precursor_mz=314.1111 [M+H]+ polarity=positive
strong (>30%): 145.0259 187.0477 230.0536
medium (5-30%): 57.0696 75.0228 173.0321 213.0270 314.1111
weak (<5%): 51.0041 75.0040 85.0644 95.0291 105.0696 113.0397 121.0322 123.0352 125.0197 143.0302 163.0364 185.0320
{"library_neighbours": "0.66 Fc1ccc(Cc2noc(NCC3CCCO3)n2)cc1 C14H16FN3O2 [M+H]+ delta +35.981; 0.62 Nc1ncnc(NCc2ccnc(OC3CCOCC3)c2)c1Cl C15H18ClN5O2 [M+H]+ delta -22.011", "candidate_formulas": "C14H14F3N3O2 (0.0 ppm), C16H18ClF2NO (-2.2 ppm), C7H11F4N9O (+5.0 ppm); 25 CHNOPSFCl formulas within 5 ppm", "formula": "C14H14F3N3O2", "rdbe": "8", "smiles": "CCCCC(=O)Nc1nnc(-c2ccc(C(F)(F)F)cc2)o1", "instrument": "Orbitrap ID-X, MSn scans merged into one pseudo-MS2", "collision_energy": "merged NCE 15/20/40/60"}
